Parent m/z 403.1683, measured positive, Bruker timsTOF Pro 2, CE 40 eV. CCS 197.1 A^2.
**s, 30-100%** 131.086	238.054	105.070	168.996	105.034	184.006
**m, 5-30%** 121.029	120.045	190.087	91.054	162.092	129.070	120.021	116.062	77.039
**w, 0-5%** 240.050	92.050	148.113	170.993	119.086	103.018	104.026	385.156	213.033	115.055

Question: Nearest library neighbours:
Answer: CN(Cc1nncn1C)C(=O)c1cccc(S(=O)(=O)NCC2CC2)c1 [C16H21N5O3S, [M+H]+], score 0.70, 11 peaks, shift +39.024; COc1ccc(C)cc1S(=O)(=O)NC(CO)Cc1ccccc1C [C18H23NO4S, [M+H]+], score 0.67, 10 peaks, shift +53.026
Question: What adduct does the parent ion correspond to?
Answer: [M+H]+
Question: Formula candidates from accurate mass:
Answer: C24H23ClN4 (-0.3 ppm), C21H26N2O4S (-0.8 ppm), C12H23N10O4P (-7.7 ppm), C16H24F2N6O2S (-9.8 ppm); 131 CHNOPSFCl formulas within 10 ppm
Question: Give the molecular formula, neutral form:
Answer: C21H26N2O4S
Question: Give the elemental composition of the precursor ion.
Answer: C21H27N2O4S+
Question: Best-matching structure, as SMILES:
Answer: c1cc(C(=O)NC(CO)Cc2ccccc2C)cc(S(=O)(=O)NCC2CC2)c1
